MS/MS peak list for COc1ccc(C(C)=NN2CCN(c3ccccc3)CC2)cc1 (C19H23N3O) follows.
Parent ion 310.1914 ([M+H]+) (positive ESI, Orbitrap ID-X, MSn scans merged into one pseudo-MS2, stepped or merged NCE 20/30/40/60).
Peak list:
56.0494 82 C3H6N+
77.0384 12 C6H5+
120.0806 58 C8H10N+
134.0962 10 C9H12N+
148.0755 27 C9H10NO+
161.1072 100 C10H13N2+
162.1150 28 C10H14N2+
310.1918 17 C19H24N3O+
